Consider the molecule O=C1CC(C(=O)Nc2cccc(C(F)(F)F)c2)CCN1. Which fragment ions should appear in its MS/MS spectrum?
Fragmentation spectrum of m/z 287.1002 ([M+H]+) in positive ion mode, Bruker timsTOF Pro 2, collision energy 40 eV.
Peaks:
+ (≤ 5 %): 82.0288 [C4H4NO+], 162.0528 [C7H7F3N+], 269.0871 [C13H12F3N2O+]. ++ (5–30 %): 69.0338 [C4H5O+], 70.0654 [C4H8N+], 80.0501, 108.0441 [C6H6NO+]. +++ (> 30 %): 98.0602 [C5H8NO+], 126.0551 [C6H8NO2+].
Collision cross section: 168.8
